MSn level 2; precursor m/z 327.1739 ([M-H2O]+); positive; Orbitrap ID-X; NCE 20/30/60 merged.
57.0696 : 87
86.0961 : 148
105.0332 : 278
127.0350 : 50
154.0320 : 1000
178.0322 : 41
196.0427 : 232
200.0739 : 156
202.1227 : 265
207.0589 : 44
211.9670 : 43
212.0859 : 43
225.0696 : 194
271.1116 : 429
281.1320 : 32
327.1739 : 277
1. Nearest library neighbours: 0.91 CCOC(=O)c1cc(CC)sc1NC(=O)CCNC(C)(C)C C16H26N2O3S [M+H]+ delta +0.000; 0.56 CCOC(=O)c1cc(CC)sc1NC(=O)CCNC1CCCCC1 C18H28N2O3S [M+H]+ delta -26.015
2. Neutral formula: C22H23N3O
3. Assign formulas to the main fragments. 271.1116 C18H13N3+
4. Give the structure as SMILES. Cc1ccc(NC(=O)N2CCn3cccc3C2c2ccccc2)cc1C
